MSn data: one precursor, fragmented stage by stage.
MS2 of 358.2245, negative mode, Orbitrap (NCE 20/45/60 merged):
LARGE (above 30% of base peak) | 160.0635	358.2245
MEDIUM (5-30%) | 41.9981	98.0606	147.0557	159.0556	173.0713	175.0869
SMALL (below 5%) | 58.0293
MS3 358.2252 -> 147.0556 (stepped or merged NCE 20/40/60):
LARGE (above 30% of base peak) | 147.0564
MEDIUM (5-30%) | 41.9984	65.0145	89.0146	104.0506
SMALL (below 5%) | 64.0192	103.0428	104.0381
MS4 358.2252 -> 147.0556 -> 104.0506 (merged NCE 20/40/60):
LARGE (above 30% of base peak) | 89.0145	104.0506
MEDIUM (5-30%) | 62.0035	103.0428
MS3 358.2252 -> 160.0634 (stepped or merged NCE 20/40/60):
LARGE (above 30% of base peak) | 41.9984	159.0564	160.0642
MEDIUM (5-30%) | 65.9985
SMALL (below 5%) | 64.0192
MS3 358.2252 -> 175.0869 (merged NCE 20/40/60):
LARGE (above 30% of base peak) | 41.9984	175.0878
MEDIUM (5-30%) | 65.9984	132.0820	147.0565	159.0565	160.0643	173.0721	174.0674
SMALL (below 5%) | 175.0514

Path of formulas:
C19H28N5O2- -(C11H21N3O)-> C8H7N2O- -(CHNO)-> C7H6N-
C19H28N5O2- -(C9H17N3O)-> C10H11N2O-
What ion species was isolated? [M-H]-
Suggest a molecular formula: C19H29N5O2
Best-matching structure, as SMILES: Cc1[nH]c(=O)c(C#N)c(C)c1CCC(=O)NCC(C)N1CCN(C)CC1
